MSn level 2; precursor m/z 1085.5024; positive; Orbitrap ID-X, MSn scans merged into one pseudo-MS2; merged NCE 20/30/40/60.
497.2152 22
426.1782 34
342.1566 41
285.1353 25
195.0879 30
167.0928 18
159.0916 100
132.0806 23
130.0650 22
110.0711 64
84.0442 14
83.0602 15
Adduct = [M+H]+
Neutral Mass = 1084.4913
Formula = C51H68N14O11S
Fragments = 159.0916 C10H11N2+, 132.0806 C9H10N+, 130.0650 C9H8N+, 110.0711 C5H8N3+, 84.0442 C4H6NO+, 83.0602 C4H7N2+
Diagnostic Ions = 159.0916 = tryptophan immonium; 130.0650 = indolylmethyl (quinolinium); 110.0711 = histidine immonium
Np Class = Amino acids and Peptides / Oligopeptides / Linear peptides
Name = litorin
Smiles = CSCCC(NC(=O)C(Cc1ccccc1)NC(=O)C(Cc1cnc[nH]1)NC(=O)CNC(=O)C(NC(=O)C(C)NC(=O)C(Cc1c[nH]c2ccccc12)NC(=O)C(CCC(N)=O)NC(=O)C1CCC(=O)N1)C(C)C)C(N)=O
Reported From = Litoria aurea
